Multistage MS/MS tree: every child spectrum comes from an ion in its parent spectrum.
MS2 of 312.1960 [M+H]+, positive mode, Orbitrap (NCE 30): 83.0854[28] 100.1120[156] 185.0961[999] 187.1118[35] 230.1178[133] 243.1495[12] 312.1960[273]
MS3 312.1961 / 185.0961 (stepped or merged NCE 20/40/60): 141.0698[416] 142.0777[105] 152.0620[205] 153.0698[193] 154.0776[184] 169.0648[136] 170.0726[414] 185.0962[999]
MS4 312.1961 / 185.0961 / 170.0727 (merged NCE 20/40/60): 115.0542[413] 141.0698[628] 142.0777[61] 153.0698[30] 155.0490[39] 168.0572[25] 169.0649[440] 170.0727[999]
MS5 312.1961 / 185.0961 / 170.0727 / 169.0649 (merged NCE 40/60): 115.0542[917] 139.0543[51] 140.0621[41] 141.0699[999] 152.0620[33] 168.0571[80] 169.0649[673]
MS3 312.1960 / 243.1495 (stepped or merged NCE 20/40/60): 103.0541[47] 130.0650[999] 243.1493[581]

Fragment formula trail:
C20H26NO2+, minus C7H13NO gives C13H13O+, minus CH3 gives C12H10O+, minus H gives C12H9O+
Q: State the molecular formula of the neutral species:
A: C20H25NO2
Q: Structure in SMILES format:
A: COc1ccc2cc(C(C)C(=O)NC3CCCCC3)ccc2c1
